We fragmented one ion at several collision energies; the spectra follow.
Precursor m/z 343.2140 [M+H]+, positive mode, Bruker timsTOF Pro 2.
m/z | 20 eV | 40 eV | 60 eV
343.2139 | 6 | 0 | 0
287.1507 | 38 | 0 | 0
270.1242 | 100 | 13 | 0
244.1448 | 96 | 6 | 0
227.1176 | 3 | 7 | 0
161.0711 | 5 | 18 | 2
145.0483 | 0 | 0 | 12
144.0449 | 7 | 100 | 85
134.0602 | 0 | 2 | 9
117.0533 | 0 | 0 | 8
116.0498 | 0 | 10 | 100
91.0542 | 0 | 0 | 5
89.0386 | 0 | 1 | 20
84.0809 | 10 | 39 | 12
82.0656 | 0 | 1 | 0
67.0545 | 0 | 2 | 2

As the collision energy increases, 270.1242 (C15H16N3O2+) gives way to 116.0498 (C8H6N+) as the dominant ion.
Question: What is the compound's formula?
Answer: C19H26N4O2
Question: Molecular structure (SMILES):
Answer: CC(C)(C)NC(=O)N1CCC(NC(=O)c2cccc(CC#N)c2)CC1
Question: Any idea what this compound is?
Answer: N-tert-butyl-4-[3-(cyanomethyl)benzamido]piperidine-1-carboxamide
